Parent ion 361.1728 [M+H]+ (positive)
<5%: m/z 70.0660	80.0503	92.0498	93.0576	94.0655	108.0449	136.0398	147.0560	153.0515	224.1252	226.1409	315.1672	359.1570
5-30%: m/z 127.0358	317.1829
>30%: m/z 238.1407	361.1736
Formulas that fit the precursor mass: C20H22F2N2O2 (+1.6 ppm), C14H24F4N2O4 (-4.7 ppm), C15H31ClFO4P (+6.3 ppm); 71 CHNOPSFCl formulas within 10 ppm. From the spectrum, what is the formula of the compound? C20H22F2N2O2. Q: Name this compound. 2-({4-[2-(2,4-difluorophenyl)ethyl]piperidin-1-yl}methyl)pyridine-3-carboxylic acid. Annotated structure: O=C(O)c1cccnc1CN1CCC(CCc2ccc(F)cc2F)CC1. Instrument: Bruker timsTOF Pro 2. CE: 20/40/60 eV combined. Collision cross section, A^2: 188.5.
